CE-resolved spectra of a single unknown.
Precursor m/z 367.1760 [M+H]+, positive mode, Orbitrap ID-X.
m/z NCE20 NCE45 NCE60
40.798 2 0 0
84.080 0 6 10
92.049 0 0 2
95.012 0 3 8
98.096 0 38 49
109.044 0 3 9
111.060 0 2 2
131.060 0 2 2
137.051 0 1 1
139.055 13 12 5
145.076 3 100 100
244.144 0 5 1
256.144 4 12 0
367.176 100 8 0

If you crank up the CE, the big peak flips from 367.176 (C20H23N4O3+) to 145.076 (C9H9N2+).
Q: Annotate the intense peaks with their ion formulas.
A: 256.144 C15H18N3O+; 145.076 C9H9N2+; 98.096 C6H12N+
Q: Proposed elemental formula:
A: C20H22N4O3
Q: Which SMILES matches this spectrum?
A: O=C(NCc1nc2ccccc2n1CC(=O)N1CCCCC1)c1ccco1
